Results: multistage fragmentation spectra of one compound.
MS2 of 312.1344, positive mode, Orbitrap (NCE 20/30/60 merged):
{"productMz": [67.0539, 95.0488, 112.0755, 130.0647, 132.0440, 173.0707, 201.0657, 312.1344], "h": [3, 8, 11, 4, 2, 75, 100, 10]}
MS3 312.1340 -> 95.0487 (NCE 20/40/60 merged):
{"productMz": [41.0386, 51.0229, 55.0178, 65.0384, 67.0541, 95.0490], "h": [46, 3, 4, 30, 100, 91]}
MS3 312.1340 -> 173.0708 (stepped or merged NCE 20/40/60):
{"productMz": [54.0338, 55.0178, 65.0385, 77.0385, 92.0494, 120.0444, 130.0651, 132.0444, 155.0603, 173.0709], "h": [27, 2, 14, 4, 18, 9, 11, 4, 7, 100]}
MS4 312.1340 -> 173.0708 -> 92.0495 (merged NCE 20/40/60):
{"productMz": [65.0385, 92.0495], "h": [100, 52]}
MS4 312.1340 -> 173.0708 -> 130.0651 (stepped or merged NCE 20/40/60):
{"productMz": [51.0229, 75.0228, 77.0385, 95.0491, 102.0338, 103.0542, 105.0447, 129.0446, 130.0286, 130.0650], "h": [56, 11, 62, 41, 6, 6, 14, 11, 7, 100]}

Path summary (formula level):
C17H18N3O3+ -(C11H11N3O2)-> C6H7O+
C17H18N3O3+ -(C7H9NO2)-> C10H9N2O+ -(C4H3NO)-> C6H6N+
C17H18N3O3+ -(C7H9NO2)-> C10H9N2O+ -(CHNO)-> C9H8N+
1. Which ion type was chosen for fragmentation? [M+H]+
2. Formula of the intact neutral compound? C17H17N3O3
3. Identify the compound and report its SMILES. O=C(CCc1nc(=O)c2ccccc2[nH]1)NCCc1ccco1
